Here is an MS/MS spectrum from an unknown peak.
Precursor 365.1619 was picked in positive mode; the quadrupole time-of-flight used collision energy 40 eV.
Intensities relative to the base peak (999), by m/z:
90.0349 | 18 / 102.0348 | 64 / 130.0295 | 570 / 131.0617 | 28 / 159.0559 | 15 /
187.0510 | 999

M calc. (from [M+H]+): 365.1619 - 1.0073 = 364.1546 Da
We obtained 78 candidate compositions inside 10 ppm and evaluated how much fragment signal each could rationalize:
C17H21FN4O4 -0.2 ppm, 100%
C13H20N10OS +1.1 ppm, 100%
C18H25N2O4P -1.6 ppm, 100%
C19H25ClN2O3 -2.1 ppm, 100%
C20H20N4O3 +3.0 ppm, 100%
Coverage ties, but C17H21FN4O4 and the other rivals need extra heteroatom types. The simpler C20H20N4O3 is right (+3.0 ppm; RDBE 13).
Diagnostic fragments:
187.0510 C10H7N2O2+, loss of C10H14N2O
130.0295 C8H4NO+, loss of C12H17N3O2
102.0348 C7H4N+, loss of C13H17N3O3
Which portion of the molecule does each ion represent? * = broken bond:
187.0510 *C(=O)c1ccccc1-c1nc(C)no1
Identified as Cc1noc(-c2ccccc2C(=O)N2CCN(c3ccccc3O)CC2)n1 (molecular formula C20H20N4O3).
